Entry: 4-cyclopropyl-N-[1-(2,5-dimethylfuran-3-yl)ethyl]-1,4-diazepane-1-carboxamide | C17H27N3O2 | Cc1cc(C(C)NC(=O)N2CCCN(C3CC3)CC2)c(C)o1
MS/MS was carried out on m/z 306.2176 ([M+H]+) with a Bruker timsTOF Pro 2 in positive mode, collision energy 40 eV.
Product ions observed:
- ABUNDANT, > 30 %: 123.0811 [C8H11O+]
- LESS ABUNDANT, 5–30 %: 84.0817 [C5H10N+] / 86.0971 [C5H12N+] / 139.0873 [C7H11N2O+] / 141.1393 [C8H17N2+] / 167.1190 [C9H15N2O+]
- LOW ABUNDANCE, ≤ 5 %: 95.0501 [C6H7O+] / 95.0863 [C7H11+] / 98.0972 [C6H12N+] / 110.0972 [C7H12N+] / 112.1128 [C7H14N+]
